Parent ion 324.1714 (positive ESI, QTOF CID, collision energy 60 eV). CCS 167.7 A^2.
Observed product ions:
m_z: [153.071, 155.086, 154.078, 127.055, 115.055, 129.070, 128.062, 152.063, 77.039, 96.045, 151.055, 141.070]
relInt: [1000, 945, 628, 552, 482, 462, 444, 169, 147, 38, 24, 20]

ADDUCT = [M+H]+
FORMULA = C19H21N3O2
SMILES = Cc1cc(CNC(=O)N(C)CCc2cccc3ccccc23)on1
